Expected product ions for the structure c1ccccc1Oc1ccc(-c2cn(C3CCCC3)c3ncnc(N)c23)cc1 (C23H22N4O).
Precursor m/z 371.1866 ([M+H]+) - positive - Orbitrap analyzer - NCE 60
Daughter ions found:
303.125 100 C18H15N4O+
210.091 66
209.083 58 C12H9N4+
183.080 24
193.064 20
259.087 6 C17H11N2O+
286.099 5 C18H12N3O+
261.103 4 C17H13N2O+
